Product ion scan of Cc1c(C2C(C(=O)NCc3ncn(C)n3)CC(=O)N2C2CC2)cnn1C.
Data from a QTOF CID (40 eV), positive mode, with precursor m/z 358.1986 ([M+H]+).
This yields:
ProductMz  Relative Annotation
-----------------------------
  94.0648       266    C6H8N+
  96.0558       348   C4H6N3+
  97.0762        65   C5H9N2+
 122.0612       160   C7H8NO+
 133.0764       266   C8H9N2+
 135.0921       460  C8H11N2+
 149.0707       176  C8H9N2O+
 150.0554      1000  C8H8NO2+
 161.0709       677  C9H9N2O+
 163.0869       168 C9H11N2O+
 164.1190       314  C9H14N3+
 175.1263        69
 190.0973       232 C10H12N3O+
 218.1311       185 C12H16N3O+
 246.1283        77
 301.1378        51
CCS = 188.4
